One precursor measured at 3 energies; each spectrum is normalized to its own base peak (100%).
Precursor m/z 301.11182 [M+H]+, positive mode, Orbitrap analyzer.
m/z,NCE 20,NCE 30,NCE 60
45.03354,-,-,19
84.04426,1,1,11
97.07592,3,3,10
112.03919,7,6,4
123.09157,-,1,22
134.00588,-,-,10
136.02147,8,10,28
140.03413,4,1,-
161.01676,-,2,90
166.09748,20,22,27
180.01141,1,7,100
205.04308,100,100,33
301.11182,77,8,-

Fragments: 205.04308 C10H9N2OS+; 166.09748 C8H12N3O+; 161.01676 C8H5N2S+; 136.02147 C7H6NS+; 123.09157 C7H11N2+
Formula: C15H16N4OS
Smiles: Cc1cc(C)n(CCNC(=O)c2nc3ccccc3s2)n1
